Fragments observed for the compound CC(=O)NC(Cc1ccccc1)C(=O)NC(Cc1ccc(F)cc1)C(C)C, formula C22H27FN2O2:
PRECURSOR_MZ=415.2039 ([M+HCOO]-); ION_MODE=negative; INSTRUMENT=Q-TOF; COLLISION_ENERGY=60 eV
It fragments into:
high (over 30%) at m/z 109.045 [C7H6F-].
mid (5 to 30%) at m/z 103.055 [C8H7-] / 239.088.
low (up to 5%) at m/z 91.056 [C7H7-] / 127.088 / 200.109 [C13H14NO-] / 178.106 / 200.103 / 235.123 [C16H15N2-] / 146.063 / 178.102 [C11H13FN-].
